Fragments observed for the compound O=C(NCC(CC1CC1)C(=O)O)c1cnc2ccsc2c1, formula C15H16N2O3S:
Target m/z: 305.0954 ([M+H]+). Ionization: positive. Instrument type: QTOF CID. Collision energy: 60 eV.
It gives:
m/z: 134.0067, 135.0146, 148.0225, 161.0178, 162.0019, 162.0320, 163.0337, 164.0201, 173.0179, 176.0169, 190.0201, 191.0286
abundance: 0.52, 1.00, 0.06, 0.03, 0.05, 0.03, 0.14, 0.10, 0.03, 0.04, 0.04, 0.21
CCS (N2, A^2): 176.3
